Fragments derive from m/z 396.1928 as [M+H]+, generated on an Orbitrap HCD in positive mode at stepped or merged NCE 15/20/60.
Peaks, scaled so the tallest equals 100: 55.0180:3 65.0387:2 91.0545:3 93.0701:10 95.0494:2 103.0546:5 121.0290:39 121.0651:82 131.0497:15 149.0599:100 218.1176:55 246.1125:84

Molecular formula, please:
C22H25N3O4
Structure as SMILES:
CCOc1ccccc1C(=O)N1CCCC1C(=O)Nc1cccc(C(=O)NC)c1
